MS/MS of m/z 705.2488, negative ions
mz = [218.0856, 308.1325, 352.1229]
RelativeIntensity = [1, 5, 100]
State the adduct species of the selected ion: [2M-H]-
Proposed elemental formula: C17H23NO5S
Annotate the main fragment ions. 352.1229 C17H22NO5S-; 308.1325 C16H22NO3S-
Detected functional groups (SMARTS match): carboxylic acid, sulfonamide, benzene ring
Structure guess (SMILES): O=C(O)c1cccc(CS(=O)(=O)NCC2CCC3(CCCC3)O2)c1
Instrument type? Bruker timsTOF Pro 2
Energy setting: 40 eV
CCS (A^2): 252.4
